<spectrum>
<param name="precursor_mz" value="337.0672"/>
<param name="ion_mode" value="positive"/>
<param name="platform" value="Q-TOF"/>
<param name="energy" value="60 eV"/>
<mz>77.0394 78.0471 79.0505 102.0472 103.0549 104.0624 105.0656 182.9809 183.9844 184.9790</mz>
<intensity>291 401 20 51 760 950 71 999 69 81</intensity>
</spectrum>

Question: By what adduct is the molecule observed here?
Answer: [M+H]+
Question: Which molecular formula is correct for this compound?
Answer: C14H17BrN4O
Question: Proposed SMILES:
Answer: c1ccc(Cn2cc(CCNC(C)=O)nn2)c(Br)c1C
Question: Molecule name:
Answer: N-(2-{1-[(2-bromo-3-methylphenyl)methyl]-1H-1,2,3-triazol-4-yl}ethyl)acetamide
